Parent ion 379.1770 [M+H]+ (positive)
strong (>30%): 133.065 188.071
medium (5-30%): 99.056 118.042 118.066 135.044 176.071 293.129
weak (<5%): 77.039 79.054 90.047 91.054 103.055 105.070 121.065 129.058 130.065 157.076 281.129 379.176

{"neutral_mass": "378.1692", "candidate_formulas": "C12H24FN8O3P (+1.1 ppm), C16H31ClF3O2P (-1.3 ppm), C21H22N4O3 (+1.4 ppm), C21H27FO3S (+8.5 ppm); 89 CHNOPSFCl formulas within 10 ppm", "formula": "C21H22N4O3", "precursor_ion": "C21H23N4O3+", "smiles": "COc1ccc(-c2cnc(CNc3ccccc3CN3CCNC3=O)o2)cc1", "name": "1-{[2-({[5-(4-methoxyphenyl)-1,3-oxazol-2-yl]methyl}amino)phenyl]methyl}imidazolidin-2-one", "instrument": "Bruker timsTOF Pro 2", "collision_energy": "20/40/60 eV combined", "ccs": "194.1"}
